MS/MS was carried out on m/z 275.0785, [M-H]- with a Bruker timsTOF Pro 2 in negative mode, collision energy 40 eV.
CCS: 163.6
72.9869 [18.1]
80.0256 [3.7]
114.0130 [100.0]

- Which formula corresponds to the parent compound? C10H14F2N4OS
- Elucidated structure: FC1(F)CC(CCNC(=O)Nc2nnc(C)s2)C1
